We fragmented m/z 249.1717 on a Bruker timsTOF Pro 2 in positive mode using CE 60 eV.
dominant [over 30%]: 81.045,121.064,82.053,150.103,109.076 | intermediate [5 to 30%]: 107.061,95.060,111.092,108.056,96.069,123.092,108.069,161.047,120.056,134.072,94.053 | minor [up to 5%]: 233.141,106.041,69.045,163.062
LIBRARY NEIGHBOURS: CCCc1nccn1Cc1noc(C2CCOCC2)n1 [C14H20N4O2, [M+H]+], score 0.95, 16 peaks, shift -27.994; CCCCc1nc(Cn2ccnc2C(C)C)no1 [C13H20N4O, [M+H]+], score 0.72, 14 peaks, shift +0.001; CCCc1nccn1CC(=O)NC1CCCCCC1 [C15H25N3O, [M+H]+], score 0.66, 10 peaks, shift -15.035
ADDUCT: [M+H]+
CANDIDATE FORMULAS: C10H21FN4O2 (-1.7 ppm), C13H20N4O (+2.9 ppm), C11H25N2O2P (-3.8 ppm), C13H28S2 (+4.8 ppm); 6 CHNOPSFCl formulas within 10 ppm
FORMULA: C13H20N4O
PRECURSOR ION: C13H21N4O+
RDBE: 6
GROUPS: imidazole
SMILES: CCCc1nccn1Cc1noc(C(C)(C)C)n1
